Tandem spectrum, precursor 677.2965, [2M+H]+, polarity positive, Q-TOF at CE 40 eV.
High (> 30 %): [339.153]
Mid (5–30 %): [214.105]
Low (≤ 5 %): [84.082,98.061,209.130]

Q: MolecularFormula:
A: C17H20F2N2O3
Q: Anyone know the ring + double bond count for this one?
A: 8
Q: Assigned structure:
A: N1C(=O)CCCC1C(=O)NC1CCCC1Oc1cc(F)cc(F)c1
